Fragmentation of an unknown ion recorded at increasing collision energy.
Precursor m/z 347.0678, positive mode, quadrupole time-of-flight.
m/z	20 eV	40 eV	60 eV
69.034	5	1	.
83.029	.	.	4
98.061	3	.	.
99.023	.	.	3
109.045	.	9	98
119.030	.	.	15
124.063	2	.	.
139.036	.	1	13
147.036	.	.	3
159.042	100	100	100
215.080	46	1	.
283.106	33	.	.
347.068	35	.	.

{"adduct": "[M+H]+", "fragments": "159.042 C8H6F3+, 139.036 C8H5F2+, 119.030 C8H4F+, 109.045 C7H6F+", "formula": "C14H13F3N2O3S", "smiles": "O=S(=O)(Cc1ccc(C(F)(F)F)cc1)Cc1noc(C2CC2)n1"}
